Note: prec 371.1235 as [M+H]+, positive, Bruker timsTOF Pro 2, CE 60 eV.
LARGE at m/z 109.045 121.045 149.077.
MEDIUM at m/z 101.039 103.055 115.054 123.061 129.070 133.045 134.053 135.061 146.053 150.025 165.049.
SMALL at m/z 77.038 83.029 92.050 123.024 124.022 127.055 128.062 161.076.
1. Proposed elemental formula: C20H19FN2O2S
2. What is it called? N-(1,3-benzothiazol-2-yl)-4-(4-fluorophenyl)-N-methyloxane-4-carboxamide
3. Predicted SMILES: CN(C(=O)C1(c2ccc(F)cc2)CCOCC1)c1nc2ccccc2s1
